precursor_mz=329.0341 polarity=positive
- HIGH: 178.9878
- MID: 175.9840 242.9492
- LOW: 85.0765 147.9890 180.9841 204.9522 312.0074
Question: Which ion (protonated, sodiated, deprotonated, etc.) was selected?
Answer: [M+H]+
Question: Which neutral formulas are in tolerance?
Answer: C11H12ClF3N2O2S (+2.5 ppm), C13H13Cl2F3O2 (+7.2 ppm), C14H8F4N2OS (-7.7 ppm); 112 CHNOPSFCl formulas within 10 ppm
Question: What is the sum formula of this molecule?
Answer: C11H12ClF3N2O2S
Question: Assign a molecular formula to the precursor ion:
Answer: C11H13ClF3N2O2S+
Question: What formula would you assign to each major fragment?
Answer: 242.9492 C7H3ClF3O2S+
Question: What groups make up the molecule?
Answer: primary amine; sulfonamide; benzene ring; pyrrolidine; trifluoromethyl; aryl chloride
Question: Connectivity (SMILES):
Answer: NC1CCN(S(=O)(=O)c2ccc(Cl)cc2C(F)(F)F)C1
Question: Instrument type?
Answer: Bruker timsTOF Pro 2
Question: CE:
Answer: 40 eV
Question: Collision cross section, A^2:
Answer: 166.2
